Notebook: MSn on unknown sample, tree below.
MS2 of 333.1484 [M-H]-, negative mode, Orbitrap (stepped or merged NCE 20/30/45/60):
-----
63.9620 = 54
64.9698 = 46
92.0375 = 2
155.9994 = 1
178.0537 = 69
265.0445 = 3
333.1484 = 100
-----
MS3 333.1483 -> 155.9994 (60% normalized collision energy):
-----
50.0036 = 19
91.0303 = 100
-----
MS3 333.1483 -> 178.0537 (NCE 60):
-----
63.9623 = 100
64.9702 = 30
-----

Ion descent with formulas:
C14H25N2O5S- -(C9H21O3)-> C5H4N2O2S-
C14H25N2O5S- -(C8H13NO2)-> C6H12NO3S-
1. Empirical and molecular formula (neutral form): C14H26N2O5S
2. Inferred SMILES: CC1(C)CCN(S(=O)(=O)N2CCOC(C)(C)C2)C(C(=O)O)C1
